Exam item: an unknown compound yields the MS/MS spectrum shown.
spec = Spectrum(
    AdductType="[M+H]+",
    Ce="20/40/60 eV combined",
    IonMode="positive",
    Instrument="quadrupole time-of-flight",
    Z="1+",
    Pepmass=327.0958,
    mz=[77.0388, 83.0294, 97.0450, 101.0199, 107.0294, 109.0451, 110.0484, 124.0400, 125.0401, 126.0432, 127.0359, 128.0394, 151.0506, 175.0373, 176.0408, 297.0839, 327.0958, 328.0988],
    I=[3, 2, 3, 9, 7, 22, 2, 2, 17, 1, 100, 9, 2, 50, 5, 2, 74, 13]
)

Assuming [M+H]+, what neutral mass results? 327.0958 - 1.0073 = 326.0885 Da.
Elemental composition C15H13F3N2O3 (+2.1 ppm, RDBE 9), picked from 80 formulas within 10 ppm.
Given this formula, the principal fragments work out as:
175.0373 C8H6F3O+, loss of C7H8N2O2
127.0359 C7H5F2+, loss of C8H9FN2O3
125.0401 C7H6FO+, loss of C8H8F2N2O2
109.0451 C7H6F+, loss of C8H8F2N2O3; fluorobenzyl
107.0294 C7H4F+, loss of C8H10F2N2O3
97.0450 C6H6F+, loss of C9H8F2N2O3
77.0388 C6H5+, loss of C9H9F3N2O3; phenyl
Fragment-to-structure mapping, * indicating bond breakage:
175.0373 *Cc1cc(F)ccc1OC(F)F
125.0401 *Cc1cc(F)ccc1O*
109.0451 *Cc1cc(F)ccc1*
107.0294 *Cc1cc(F)ccc1*
So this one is 3-{[2-(difluoromethoxy)-5-fluorophenyl]methyl}-3H,4H,5H,7H,8H-pyrano[4,3-d]pyrimidin-4-one, C15H13F3N2O3, with SMILES c1(Cn2cnc3c(c2=O)COCC3)cc(F)ccc1OC(F)F.
